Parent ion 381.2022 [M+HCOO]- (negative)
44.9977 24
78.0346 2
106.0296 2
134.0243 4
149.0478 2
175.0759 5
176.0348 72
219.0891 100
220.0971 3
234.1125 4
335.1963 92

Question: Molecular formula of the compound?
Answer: C18H28N2O4
Question: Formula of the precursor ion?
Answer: C19H29N2O6-
Question: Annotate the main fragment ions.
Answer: 335.1963 C18H27N2O4-; 176.0348 C9H6NO3-; 175.0759 C11H11O2-
Question: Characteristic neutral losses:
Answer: CH2O2 (formic acid from the adduct) to 335.1963
Question: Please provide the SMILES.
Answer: CCCC(=O)Nc1ccc(OCC(O)CNC(C)C)c(C(C)=O)c1
Question: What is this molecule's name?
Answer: acebutolol
Question: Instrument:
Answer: Orbitrap ID-X, MSn scans merged into one pseudo-MS2
Question: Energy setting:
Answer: merged NCE 15/20/40/60
